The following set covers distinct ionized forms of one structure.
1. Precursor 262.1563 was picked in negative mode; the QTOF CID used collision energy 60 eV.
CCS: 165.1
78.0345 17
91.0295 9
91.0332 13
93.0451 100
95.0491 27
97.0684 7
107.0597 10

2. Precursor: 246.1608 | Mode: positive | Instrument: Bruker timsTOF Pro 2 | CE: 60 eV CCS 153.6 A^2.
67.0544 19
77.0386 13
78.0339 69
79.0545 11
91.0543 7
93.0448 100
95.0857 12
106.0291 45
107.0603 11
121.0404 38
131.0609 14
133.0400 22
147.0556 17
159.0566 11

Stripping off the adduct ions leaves 263.1636 from 262.1563 as [M-H]-; 263.1641 from 246.1608 as [M+H-H2O]+.
Q: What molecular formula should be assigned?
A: C14H21N3O2
Q: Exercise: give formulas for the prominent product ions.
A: from the [M+H-H2O]+ precursor, 133.0400 C7H5N2O+, 121.0404 C6H5N2O+, 106.0291 C6H4NO+, 93.0448 C5H5N2+, 78.0339 C5H4N+
Q: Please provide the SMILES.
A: CNC(=O)c1cccnc1NCC1(O)CCCCC1
